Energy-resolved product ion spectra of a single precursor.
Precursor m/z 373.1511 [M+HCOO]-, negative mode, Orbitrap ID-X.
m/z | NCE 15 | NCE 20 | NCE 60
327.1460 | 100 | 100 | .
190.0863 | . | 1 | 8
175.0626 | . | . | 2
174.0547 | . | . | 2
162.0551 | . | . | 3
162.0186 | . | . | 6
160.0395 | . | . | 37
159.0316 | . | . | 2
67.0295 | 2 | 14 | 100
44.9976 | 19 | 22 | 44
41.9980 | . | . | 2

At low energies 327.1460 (C17H19N4O3-) dominates the spectrum; 67.0295 (C3H3N2-) does so at high energies.
fragments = 327.1460 C17H19N4O3-, 67.0295 C3H3N2-
formula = C17H20N4O3
smiles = COc1ccc(OC)c2c1cc(C(=O)NCCn1ccnc1)n2C
